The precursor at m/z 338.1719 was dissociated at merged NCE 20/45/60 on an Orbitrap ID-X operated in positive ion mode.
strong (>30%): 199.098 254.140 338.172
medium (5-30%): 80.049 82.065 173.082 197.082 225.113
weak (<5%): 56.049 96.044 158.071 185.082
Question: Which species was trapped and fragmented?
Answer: [M+H]+
Question: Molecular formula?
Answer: C17H19N7O
Question: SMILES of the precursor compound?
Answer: Cc1noc(CN2CCN(c3ccc(-c4ccccn4)nn3)CC2)n1
